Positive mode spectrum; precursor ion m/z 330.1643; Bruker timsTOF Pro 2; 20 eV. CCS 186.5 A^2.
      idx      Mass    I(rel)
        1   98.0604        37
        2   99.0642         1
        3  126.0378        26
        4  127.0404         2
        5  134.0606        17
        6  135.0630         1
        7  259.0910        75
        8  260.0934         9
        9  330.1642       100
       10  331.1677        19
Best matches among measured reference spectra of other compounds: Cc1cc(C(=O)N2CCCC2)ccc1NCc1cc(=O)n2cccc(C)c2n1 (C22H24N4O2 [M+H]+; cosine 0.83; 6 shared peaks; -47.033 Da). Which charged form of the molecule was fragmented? [M+H]+. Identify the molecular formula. C18H23N3OS. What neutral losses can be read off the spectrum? C4H9N (pyrrolidine) to 259.0910. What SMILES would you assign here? CCc1nc(CNc2ccc(C(=O)N3CCCC3)cc2C)cs1.
